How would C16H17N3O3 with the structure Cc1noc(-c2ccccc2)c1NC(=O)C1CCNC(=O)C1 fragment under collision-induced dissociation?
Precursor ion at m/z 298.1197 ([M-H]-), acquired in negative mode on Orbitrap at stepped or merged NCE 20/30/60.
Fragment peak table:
41.9981(121)[CNO-] 116.0504(45)[C8H6N-] 131.0371(249) 132.0450(93) 160.0399(183)[C9H6NO2-] 172.0640(32)[C10H8N2O-] 173.0714(999)[C10H9N2O-] 199.0509(109)[C11H7N2O2-] 200.0585(281)[C11H8N2O2-] 201.0663(173)[C11H9N2O2-] 230.0815(120) 254.1297(33)[C15H16N3O-] 257.0927(95)[C14H13N2O3-] 298.1189(510)[C16H16N3O3-]
